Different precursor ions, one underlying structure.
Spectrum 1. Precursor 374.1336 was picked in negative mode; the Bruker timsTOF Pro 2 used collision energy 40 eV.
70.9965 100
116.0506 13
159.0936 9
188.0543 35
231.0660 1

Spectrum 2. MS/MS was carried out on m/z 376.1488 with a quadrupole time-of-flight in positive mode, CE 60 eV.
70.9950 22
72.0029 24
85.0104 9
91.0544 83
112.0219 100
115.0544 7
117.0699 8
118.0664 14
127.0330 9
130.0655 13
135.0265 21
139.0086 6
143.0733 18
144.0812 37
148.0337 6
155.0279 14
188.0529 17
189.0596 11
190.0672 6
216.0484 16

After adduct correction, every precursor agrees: 375.1409 from 374.1336 as [M-H]-, 375.1415 from 376.1488 as [M+H]+.
Question: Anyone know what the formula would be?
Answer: C22H21N3OS
Question: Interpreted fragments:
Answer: from the [M+H]+ precursor, 188.0529 C11H10NS+, 144.0812 C10H10N+, 143.0733 C10H9N+, 112.0219 C5H6NS+, 91.0544 C7H7+
Question: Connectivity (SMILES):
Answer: Cc1nc(Cc2ccccc2)sc1C(=O)NCCc1c[nH]c2ccccc12
